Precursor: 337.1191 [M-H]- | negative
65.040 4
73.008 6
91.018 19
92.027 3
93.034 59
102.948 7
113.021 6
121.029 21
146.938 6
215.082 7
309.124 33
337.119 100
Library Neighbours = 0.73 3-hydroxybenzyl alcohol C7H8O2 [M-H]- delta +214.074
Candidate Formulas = C19H18N2O4 (-0.8 ppm), C19H21ClF2O (+4.4 ppm), C10H17F3N8S (+4.4 ppm); 34 CHNOPSFCl formulas within 5 ppm
Formula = C19H18N2O4
Smiles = Cc1cc(NC(=O)c2ccc3c(c2)OCO3)ccc1N1CCCC1=O
Instrument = Orbitrap ID-X, MSn scans merged into one pseudo-MS2
Collision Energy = merged NCE 20/40/45/60
